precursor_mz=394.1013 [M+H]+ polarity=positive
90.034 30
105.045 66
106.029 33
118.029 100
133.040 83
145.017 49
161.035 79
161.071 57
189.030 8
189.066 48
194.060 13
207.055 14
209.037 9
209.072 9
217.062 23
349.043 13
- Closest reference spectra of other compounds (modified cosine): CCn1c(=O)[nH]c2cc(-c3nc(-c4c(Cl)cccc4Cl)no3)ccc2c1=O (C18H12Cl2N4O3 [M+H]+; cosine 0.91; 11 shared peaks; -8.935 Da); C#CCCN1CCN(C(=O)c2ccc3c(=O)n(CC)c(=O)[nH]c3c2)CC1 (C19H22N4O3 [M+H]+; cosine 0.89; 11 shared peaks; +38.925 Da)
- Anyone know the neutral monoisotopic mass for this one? 393.0936
- what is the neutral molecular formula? C18H14F3N3O4
- Fragment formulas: 161.071 C9H9N2O+; 133.040 C7H5N2O+; 118.029 C7H4NO+
- Note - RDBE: 12
- Resolved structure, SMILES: CCn1c(=O)[nH]c2cc(C(=O)Nc3ccccc3OC(F)(F)F)ccc2c1=O
- MS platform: Bruker timsTOF Pro 2
- CE: 60 eV
- Collision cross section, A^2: 190.7
